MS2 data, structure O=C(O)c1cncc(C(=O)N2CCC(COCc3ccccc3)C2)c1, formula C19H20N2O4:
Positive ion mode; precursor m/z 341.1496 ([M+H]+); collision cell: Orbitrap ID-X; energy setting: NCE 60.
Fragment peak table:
91.0539:100[C7H7+] 152.0342:42[C7H6NO3+] 68.0492:12[C4H6N+] 84.0805:6[C5H10N+] 124.0392:5[C6H6NO2+] 82.0649:5[C5H8N+] 80.0492:5[C5H6N+] 65.0383:4[C5H5+] 122.0235:3[C6H4NO2+] 96.0442:3[C5H6NO+] 140.0342:3 56.0493:3[C3H6N+]
